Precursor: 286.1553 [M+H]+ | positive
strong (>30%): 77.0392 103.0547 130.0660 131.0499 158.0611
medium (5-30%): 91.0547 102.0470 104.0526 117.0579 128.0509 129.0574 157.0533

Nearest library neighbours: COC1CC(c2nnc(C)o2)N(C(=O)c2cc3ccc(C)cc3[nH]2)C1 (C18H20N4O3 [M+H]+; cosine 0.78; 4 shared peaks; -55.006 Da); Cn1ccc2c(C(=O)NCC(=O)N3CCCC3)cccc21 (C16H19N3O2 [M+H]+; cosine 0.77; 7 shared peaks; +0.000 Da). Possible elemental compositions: C16H19N3O2 (+1.0 ppm), C9H19N9S (-1.4 ppm), C10H25Cl2N5 (-2.4 ppm); 22 CHNOPSFCl formulas within 10 ppm. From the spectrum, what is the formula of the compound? C16H19N3O2. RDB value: 9. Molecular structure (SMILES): Cc1nc(-c2ccco2)ccc1C(=O)N1CCN(C)CC1. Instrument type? Bruker timsTOF Pro 2. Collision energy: 60 eV. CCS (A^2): 169.5.
